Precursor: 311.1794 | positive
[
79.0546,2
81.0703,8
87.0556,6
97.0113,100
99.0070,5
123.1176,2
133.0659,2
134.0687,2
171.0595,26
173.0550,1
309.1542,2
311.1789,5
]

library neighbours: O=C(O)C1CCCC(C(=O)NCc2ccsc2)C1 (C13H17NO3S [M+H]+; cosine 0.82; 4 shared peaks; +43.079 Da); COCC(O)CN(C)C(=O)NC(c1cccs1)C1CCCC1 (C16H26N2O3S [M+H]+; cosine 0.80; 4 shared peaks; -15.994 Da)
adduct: [M+H]+
candidate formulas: C16H26N2O2S (+2.0 ppm), C14H28FO4P (+3.9 ppm), C15H31ClO2S (-3.9 ppm), C12H26N2O7 (-6.1 ppm); 26 CHNOPSFCl formulas within 10 ppm
formula: C16H26N2O2S
precursor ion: C16H27N2O2S+
smiles: CC(CO)(NCC(=O)NCc1cccs1)C1CCCCC1
instrument: Bruker timsTOF Pro 2
collision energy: stepped 20/40/60 eV
ccs: 179.8
